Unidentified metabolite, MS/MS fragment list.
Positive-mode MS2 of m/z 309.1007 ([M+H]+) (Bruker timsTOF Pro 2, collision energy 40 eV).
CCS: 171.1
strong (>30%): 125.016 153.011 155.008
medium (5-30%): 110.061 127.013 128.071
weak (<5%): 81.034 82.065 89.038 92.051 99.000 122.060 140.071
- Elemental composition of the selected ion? C15H18ClN2O3+
- m/z 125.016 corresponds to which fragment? C7H6Cl+
- Substructure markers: 125.016 = chlorobenzyl
- Based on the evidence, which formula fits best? C15H17ClN2O3
- Structure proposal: Cc1ccc(C(=O)N2CC3(CC(O)CNC3=O)C2)cc1Cl
- Name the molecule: 2-(3-chloro-4-methylbenzoyl)-8-hydroxy-2,6-diazaspiro[3.5]nonan-5-one
